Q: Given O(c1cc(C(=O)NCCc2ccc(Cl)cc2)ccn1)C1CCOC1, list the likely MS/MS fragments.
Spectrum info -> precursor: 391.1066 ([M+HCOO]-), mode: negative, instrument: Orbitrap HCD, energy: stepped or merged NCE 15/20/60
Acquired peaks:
41.9980 -> 8 CNO- | 44.9976 -> 24 | 93.0213 -> 8 | 94.0292 -> 21 C5H4NO- | 125.0156 -> 12 | 345.1010 -> 100 C18H18ClN2O3-
